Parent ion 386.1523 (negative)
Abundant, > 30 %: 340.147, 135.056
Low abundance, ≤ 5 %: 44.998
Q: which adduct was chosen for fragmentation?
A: [M+HCOO]-
Q: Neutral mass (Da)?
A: 341.1540
Q: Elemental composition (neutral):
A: C19H20FN3O2
Q: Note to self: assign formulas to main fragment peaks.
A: 340.147 C19H19FN3O2-; 135.056 C7H7N2O-
Q: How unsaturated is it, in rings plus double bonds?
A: 11
Q: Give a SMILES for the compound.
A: NC(=O)c1ccc(NC(=O)N2CCCC2Cc2ccc(F)cc2)cc1
Q: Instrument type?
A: Orbitrap ID-X
Q: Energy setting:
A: NCE 20
